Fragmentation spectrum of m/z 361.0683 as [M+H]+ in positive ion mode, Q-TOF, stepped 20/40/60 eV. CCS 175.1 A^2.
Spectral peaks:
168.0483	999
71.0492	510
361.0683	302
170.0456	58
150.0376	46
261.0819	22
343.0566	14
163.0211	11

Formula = C17H16N2O3S2
Smiles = c1csc(Oc2ccc(OCc3csc(C4CCCO4)n3)cc2)n1
Name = 2-(oxolan-2-yl)-4-{[4-(1,3-thiazol-2-yloxy)phenoxy]methyl}-1,3-thiazole
